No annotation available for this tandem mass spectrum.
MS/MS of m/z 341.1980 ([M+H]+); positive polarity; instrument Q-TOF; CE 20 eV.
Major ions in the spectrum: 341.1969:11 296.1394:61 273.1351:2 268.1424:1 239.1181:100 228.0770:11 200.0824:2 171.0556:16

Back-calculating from [M+H]+, 341.1980 - 1.0073 yields a neutral mass of 340.1907 Da.
Formula: C19H24N4O2, +2.3 ppm, RDBE 10 (one of 37 candidates at 10 ppm).
The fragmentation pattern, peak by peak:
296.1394 C17H18N3O2+, loss of dimethylamine or ethylamine (C2H7N)
239.1181 C15H15N2O+, loss of C4H10N2O
228.0770 C12H10N3O2+, loss of C7H15N
171.0556 C10H7N2O+, loss of C9H18N2O
Product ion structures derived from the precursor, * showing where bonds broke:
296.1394 *C(=O)CNC(=O)c1cnn(C2CCCC2)c1-c1ccccc1
239.1181 *C(=O)c1cnn(C2CCCC2)c1-c1ccccc1
228.0770 *C(=O)CNC(=O)c1cnn(*)c1-c1ccccc1
171.0556 *C(=O)c1cnn(*)c1-c1ccccc1
Pretty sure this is CN(C)C(=O)CNC(=O)c1cnn(C2CCCC2)c1-c1ccccc1 - formula checks out as C19H24N4O2.
